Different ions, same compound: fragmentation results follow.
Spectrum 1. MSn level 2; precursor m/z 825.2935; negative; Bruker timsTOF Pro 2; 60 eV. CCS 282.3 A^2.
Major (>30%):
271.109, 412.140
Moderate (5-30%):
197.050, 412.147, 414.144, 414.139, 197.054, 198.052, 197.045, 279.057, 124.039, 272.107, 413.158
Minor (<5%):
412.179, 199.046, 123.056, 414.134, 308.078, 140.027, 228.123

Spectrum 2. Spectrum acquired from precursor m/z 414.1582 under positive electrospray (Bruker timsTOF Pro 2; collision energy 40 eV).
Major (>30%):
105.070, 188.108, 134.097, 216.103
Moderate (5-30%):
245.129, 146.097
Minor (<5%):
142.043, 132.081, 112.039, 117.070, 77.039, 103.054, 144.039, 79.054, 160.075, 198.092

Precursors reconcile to 413.1504 from 825.2935 as [2M-H]-, 413.1509 from 414.1582 as [M+H]+.
{"formula": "C22H24ClN3O3", "fragments": "from the [2M-H]- precursor, 271.109 C15H15N2O3-, 123.056 C6H7N2O-", "smiles": "c1ccccc1CCN1CC(C(=O)NCC(=O)Nc2cccc(Cl)c2C)CC1=O", "name": "N-(3-chloro-2-methylphenyl)-2-{[5-oxo-1-(2-phenylethyl)pyrrolidin-3-yl]formamido}acetamide"}
